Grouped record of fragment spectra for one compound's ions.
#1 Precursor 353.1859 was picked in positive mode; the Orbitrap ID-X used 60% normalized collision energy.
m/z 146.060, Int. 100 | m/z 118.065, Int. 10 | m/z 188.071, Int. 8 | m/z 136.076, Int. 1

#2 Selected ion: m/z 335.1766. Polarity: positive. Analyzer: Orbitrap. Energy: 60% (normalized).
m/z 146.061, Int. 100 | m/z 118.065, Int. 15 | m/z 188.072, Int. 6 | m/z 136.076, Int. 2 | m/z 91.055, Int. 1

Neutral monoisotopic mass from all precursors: 352.1786 from 353.1859 as [M+H]+; 352.1799 from 335.1766 as [M+H-H2O]+.
formula	C21H24N2O3
fragments	from the [M+H-H2O]+ precursor, 188.072 C11H10NO2+, 146.061 C9H8NO+, 118.065 C8H8N+
smiles	CC(=O)N1CCc2cc(C(=O)NCC(O)c3cc(C)cc(C)c3)ccc21
